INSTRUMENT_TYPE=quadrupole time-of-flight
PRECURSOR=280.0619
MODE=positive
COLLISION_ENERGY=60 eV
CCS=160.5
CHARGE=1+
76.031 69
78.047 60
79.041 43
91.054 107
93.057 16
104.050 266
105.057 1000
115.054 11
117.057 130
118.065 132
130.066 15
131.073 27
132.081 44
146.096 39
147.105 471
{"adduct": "[M+H]+", "formula": "C11H12F3NO2S", "groups": "sulfone, aniline nitrogen, benzene ring, pyrrolidine, trifluoromethyl", "smiles": "O=S(=O)(c1ccc(N2CCCC2)cc1)C(F)(F)F"}
